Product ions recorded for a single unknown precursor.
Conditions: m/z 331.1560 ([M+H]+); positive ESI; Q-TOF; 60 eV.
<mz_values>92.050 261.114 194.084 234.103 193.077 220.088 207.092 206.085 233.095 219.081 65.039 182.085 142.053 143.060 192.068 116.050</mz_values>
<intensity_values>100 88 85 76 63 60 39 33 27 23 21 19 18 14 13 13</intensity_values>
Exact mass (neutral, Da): 330.1481. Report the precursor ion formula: C20H19N4O+. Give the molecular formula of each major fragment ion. 261.114 C16H13N4+; 194.084 C13H10N2+; 193.077 C13H9N2+. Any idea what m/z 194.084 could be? C13H10N2+. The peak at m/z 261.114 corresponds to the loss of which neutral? C4H6O. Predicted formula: C20H18N4O. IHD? 14. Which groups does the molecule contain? benzene ring; imidazole. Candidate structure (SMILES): n1(CCC)c(-c2ccc(Oc3cnccn3)cc2)nc2ccccc21. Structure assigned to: 1-propyl-2-[4-(pyrazin-2-yloxy)phenyl]-1H-1,3-benzodiazole.
